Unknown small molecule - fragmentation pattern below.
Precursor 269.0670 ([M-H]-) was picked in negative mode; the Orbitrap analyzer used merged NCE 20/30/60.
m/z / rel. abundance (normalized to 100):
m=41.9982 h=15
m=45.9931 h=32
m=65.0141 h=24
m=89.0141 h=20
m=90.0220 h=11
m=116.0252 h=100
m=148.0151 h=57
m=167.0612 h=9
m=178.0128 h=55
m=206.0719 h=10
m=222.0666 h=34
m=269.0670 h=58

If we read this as [M-H]-, the neutral should be 269.0670 + 1.0073 = 270.0743 Da.
Formula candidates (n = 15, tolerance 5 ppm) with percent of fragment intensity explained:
C8H11ClN8O -0.6 ppm, 62%
C8H10F4N4O2 +1.1 ppm, 22%
C11H12F2N4S -3.0 ppm, 60%
C13H10N4O3 -3.8 ppm, 100%
Flag: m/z 222.0666 has no C8H11ClN8O-derived formula; C13H10N4O3 gives C13H8N3O-.
C13H10N4O3 is favoured by the fragmentation data (-3.8 ppm; RDBE 11).
With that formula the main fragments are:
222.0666 C13H8N3O-, loss of HNO2
178.0128 C6H2N4O3-, loss of C7H7
148.0151 C6H2N3O2-, loss of C7H7NO
116.0252 C6H2N3-, loss of C7H7NO3
45.9931 NO2-, loss of C13H9N3O
Bond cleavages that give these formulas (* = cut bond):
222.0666 *c1ccc(NCc2ccccc2)c2nonc12
178.0128 *Nc1ccc([N+](=O)[O-])c2nonc12
148.0151 *c1ccc([N+](*)=O)c2nonc12
Annotation: O=[N+]([O-])c1ccc(NCc2ccccc2)c2nonc12, C13H10N4O3
Isomers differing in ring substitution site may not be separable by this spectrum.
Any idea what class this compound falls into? Benzoxadiazoles
